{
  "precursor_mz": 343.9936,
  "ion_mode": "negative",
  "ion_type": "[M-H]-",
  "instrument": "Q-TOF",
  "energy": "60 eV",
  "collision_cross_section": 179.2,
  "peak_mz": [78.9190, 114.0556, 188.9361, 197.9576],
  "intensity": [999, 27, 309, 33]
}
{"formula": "C13H13BrFNO4", "precursor_ion": "C13H12BrFNO4-", "rdbe": "7", "groups": "carboxylic acid; amide; benzene ring; pyrrolidine; aryl fluoride; aryl bromide", "smiles": "O=C(COc1ccc(Br)cc1F)N1CCC(C(=O)O)C1"}
